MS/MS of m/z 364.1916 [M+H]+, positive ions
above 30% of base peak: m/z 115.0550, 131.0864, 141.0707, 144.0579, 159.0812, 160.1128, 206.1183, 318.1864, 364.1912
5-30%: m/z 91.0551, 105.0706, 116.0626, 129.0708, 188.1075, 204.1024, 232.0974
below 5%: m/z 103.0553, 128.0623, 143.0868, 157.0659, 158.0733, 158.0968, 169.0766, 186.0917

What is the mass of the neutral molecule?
363.1834
Possible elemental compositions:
C23H25NO3 (+2.4 ppm), C13H26FN7O2S (-2.6 ppm), C11H25F4N7S (+4.1 ppm), C13H26ClF4N5 (+8.4 ppm), C19H21N7O (+9.8 ppm); 45 CHNOPSFCl formulas within 10 ppm
From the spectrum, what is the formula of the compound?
C23H25NO3
Marker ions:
91.0551 = benzyl/tropylium
Structural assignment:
C(=O)(O)C1(c2ccccc2)CCN(C(=O)C2CC2c2ccccc2C)CC1
MS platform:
Bruker timsTOF Pro 2
CE:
stepped 20/40/60 eV
CCS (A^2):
193.3
